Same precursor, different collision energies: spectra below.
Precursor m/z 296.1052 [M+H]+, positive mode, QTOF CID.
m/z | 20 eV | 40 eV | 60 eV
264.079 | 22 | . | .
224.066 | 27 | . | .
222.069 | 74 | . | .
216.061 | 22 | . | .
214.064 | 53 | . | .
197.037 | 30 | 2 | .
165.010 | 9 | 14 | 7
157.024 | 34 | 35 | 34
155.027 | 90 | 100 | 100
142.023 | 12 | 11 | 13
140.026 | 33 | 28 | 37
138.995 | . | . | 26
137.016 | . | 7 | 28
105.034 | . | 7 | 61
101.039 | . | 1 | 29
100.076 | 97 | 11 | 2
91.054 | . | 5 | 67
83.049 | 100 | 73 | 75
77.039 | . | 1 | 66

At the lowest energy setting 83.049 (C5H7O+) is the base peak; at the highest, 155.027 (C8H8ClO+) is.
1. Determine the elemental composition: C15H18ClNO3
2. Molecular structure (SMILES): COC(=O)CC(NC(=O)C1CC1C)c1ccccc1Cl
